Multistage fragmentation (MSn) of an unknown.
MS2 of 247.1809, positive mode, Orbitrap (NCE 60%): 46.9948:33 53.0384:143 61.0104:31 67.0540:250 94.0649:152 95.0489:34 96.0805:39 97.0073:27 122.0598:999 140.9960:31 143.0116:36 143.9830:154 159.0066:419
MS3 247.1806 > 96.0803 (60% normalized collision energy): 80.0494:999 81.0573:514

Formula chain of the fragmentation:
C15H23N2O+ -(C9H13NO)-> C6H10N+
What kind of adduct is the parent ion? [M+H-H2O]+
Assigned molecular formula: C15H24N2O2
Molecular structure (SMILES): Cc1ccc(C(=O)NCC2(O)CCCCCC2)n1C
